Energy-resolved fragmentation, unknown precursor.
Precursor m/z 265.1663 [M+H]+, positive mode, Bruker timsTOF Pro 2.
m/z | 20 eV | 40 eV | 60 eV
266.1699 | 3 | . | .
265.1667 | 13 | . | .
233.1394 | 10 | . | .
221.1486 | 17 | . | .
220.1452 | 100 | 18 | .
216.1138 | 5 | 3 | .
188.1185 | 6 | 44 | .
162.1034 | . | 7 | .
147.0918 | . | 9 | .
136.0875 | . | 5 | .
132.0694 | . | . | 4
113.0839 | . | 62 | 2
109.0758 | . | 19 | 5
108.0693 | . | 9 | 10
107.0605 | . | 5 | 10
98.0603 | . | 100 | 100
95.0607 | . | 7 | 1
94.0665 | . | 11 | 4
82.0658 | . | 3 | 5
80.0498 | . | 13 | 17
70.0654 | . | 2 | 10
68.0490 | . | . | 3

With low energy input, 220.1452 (C12H18N3O+) is the prominent product ion; with high energy input, 98.0603 (C5H8NO+) is.
{"fragments": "233.1394 C12H17N4O+; 220.1452 C12H18N3O+; 188.1185 C11H14N3+; 109.0758 C6H9N2+; 108.0693 C6H8N2+; 98.0603 C5H8NO+; 94.0665 C6H8N+; 80.0498 C5H6N+", "formula": "C13H20N4O2", "smiles": "COCC1(C(N)=O)CCCN1Cc1ncc(C)cn1", "name": "2-(methoxymethyl)-1-[(5-methylpyrimidin-2-yl)methyl]pyrrolidine-2-carboxamide"}
